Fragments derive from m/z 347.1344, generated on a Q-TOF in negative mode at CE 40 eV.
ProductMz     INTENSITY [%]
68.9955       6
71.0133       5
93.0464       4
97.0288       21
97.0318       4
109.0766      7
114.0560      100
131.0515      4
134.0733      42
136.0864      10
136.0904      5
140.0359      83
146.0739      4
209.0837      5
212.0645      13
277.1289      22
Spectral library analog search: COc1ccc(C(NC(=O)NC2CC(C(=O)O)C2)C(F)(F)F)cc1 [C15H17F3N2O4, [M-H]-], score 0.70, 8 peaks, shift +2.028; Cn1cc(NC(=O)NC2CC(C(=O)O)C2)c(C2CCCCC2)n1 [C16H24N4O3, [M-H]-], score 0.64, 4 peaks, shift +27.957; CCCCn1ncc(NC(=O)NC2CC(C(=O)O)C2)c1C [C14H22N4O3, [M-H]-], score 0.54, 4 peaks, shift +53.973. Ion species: [M-H]-. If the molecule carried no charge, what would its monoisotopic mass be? 348.1409. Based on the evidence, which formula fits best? C14H19F3N4O3. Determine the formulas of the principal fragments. 277.1289 C11H16F3N4O-, 212.0645 C9H8F2N3O-, 140.0359 C6H6NO3-, 136.0864 C7H10N3-, 114.0560 C5H8NO2-, 109.0766 C6H9N2-, 97.0288 C5H5O2-, 68.9955 CF3-. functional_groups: carboxylic acid; urea; pyrazole; trifluoromethyl. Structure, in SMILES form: Cc1nn(C)c(C)c1C(NC(=O)NC1CC(C(=O)O)C1)C(F)(F)F.
